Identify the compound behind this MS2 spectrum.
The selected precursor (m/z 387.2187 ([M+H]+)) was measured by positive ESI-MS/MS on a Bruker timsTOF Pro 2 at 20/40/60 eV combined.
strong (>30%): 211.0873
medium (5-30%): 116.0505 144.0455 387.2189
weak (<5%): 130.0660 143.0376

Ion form [M+H]+; neutral M computed as 387.2187 - 1.0073 = 386.2114.
Formula: C24H26N4O, +2.0 ppm, RDBE 14 (one of 64 candidates at 10 ppm).
Major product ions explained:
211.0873 C13H11N2O+, loss of C11H16N2
144.0455 C9H6NO+, loss of C15H21N3
116.0505 C8H6N+, loss of C16H21N3O
Annotation: N#CCCCn1cc(C(=O)N2CCN(Cc3ccccc3)CC2)c2ccccc21, C24H26N4O
Alternative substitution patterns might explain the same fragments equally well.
